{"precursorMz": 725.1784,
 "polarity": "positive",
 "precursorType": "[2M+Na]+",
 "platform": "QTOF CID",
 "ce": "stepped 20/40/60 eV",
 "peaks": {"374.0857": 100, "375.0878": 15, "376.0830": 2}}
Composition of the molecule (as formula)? C17H18FNO4S.
